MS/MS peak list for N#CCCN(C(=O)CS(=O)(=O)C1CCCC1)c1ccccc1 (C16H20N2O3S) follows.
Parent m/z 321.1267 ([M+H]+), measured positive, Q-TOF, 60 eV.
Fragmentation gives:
STRONG [30-100%]: 77.0387; 106.0654
MEDIUM [5-30%]: 79.0546; 93.0576; 104.0498; 105.0575; 119.0366; 120.0442
